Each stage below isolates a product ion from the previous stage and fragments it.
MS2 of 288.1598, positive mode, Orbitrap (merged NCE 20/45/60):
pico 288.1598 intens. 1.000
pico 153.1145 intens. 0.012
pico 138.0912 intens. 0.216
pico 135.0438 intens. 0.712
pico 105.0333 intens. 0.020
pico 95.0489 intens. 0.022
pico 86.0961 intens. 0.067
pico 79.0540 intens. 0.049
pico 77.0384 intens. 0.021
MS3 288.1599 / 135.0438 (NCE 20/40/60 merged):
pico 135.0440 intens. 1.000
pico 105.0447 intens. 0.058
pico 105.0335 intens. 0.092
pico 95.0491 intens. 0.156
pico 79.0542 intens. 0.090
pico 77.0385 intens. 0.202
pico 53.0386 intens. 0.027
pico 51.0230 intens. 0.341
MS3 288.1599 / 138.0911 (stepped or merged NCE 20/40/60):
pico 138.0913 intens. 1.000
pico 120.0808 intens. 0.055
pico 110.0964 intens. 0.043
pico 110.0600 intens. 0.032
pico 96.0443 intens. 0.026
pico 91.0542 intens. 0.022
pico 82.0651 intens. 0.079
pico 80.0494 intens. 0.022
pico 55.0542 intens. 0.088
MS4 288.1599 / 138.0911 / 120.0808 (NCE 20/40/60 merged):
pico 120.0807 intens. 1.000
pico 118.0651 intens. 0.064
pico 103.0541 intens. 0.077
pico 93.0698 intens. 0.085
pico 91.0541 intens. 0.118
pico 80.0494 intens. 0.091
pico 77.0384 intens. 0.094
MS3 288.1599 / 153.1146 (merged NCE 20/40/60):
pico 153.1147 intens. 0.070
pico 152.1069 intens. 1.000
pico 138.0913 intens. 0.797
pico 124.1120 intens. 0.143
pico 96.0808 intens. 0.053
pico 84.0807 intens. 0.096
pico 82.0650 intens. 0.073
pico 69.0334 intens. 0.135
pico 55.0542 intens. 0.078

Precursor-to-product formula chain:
C17H22NO3+, minus C9H15NO gives C8H7O2+
C17H22NO3+, minus C9H10O2 gives C8H12NO+, minus H2O gives C8H10N+
C17H22NO3+, minus C8H7O2 gives C9H15NO+
Question: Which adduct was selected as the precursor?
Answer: [M+H]+
Question: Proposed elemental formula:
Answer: C17H21NO3
Question: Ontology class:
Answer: Organoheterocyclic compounds / Benzodioxoles
Question: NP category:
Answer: Alkaloids / Lysine alkaloids / Piperidine alkaloids
Question: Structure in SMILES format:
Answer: O=C(C=CCCc1ccc2c(c1)OCO2)N1CCCCC1
Question: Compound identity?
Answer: Piperanine
